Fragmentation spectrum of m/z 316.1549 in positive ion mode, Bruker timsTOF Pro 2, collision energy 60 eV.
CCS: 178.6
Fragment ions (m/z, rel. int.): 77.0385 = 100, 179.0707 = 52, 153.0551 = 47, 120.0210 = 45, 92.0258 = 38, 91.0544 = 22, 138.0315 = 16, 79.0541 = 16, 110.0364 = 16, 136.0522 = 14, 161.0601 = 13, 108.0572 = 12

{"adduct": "[M+H]+", "formula": "C18H21NO4", "name": "[2-({[(8-methoxy-2,3-dihydro-1,4-benzodioxin-6-yl)methyl]amino}methyl)phenyl]methanol", "smiles": "COc1cc(CNCc2ccccc2CO)cc2c1OCCO2"}
